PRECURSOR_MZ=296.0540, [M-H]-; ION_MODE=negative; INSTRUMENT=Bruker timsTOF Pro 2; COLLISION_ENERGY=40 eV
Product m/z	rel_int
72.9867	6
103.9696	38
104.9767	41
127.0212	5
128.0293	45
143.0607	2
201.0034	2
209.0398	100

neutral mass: 297.0606
precursor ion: C12H14N3O2S2-
fragments: 128.0293 C4H6N3S-
formula: C12H15N3O2S2
rdbe: 7
groups: sulfonamide; benzene ring
smiles: CCc1nnc(NS(=O)(=O)CCc2ccccc2)s1
